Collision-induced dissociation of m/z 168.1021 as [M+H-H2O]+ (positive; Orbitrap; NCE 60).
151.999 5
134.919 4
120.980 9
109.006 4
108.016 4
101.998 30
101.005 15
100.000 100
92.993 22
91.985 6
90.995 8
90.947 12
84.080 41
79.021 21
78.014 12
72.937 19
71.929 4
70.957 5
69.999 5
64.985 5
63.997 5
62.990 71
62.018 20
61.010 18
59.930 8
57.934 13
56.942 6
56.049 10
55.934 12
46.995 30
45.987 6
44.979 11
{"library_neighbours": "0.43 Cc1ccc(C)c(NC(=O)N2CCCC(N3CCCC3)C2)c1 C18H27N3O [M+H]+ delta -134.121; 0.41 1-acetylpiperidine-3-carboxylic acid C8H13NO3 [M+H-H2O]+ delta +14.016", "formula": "C9H15NO3"}
